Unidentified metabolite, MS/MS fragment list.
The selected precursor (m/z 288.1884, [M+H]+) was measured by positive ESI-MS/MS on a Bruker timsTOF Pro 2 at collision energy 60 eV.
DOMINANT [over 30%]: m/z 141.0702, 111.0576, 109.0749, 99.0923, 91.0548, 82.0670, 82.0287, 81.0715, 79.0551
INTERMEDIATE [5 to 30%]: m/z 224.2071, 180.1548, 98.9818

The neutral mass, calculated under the [M+H]+ assumption, is 288.1884 - 1.0073 = 287.1811 Da.
Taking C14H23F2N3O from the 7 candidates at 10 ppm (+0.7 ppm error, RDBE 4).
Product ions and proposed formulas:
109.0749 C6H9N2+, loss of C8H15F2NO
99.0923 C5H11N2+, loss of C9H13F2NO
82.0670 C5H8N+, loss of C9H16F2N2O
82.0287 C4H4NO+, loss of C10H20F2N2
81.0715 C6H9+, loss of C8H15F2N3O
What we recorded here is N-(4,4-difluorocyclohexyl)-3,9-diazabicyclo[4.2.1]nonane-9-carboxamide, with formula C14H23F2N3O and SMILES O=C(NC1CCC(F)(F)CC1)N1C2CCNCC1CC2.
